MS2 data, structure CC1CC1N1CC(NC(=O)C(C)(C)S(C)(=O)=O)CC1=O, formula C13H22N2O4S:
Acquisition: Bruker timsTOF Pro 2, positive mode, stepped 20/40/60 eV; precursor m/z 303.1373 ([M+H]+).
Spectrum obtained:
FAINT	84.045 [C4H6NO+] 111.069 [C6H9NO+]
MODERATE	110.097 [C7H12N+] 96.045 [C5H6NO+] 224.153 [C12H20N2O2+] 261.091 [C10H17N2O4S+]
INTENSE	138.092 [C8H12NO+] 303.138 [C13H23N2O4S+]
